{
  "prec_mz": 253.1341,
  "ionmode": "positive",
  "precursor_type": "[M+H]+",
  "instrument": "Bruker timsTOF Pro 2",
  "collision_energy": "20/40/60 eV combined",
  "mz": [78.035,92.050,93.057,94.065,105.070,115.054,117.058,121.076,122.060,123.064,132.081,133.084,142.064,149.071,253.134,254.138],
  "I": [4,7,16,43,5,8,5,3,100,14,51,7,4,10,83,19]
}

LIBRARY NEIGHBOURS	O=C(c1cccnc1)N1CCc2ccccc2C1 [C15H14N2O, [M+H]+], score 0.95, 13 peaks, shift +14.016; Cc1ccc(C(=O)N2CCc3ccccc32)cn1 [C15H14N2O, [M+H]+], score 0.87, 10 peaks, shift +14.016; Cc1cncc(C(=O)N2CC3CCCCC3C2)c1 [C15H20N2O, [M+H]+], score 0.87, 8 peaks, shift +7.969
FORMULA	C16H16N2O
FRAGMENTS	132.081 C9H10N+, 122.060 C7H8NO+, 94.065 C6H8N+
RDBE	10
GROUPS	amide, benzene ring, pyridine
SMILES	Cc1ccc(C(=O)N2CCc3ccccc3C2)cn1
